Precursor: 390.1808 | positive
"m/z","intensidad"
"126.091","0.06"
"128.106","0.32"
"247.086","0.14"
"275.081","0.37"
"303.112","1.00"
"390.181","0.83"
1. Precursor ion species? [M+H-H2O]+
2. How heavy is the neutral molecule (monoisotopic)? 407.1845
3. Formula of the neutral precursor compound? C23H25N3O4
4. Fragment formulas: 303.112 C19H15N2O2+, 275.081 C17H11N2O2+, 128.106 C7H14NO+
5. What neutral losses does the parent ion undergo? C4H9NO (morpholine) to 303.112
6. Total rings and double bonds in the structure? 13
7. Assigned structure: O=C(Nc1ccccc1C(=O)NCCCN1CCOCC1)c1cc2ccccc2o1
8. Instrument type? Orbitrap ID-X
9. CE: stepped or merged NCE 20/30/60
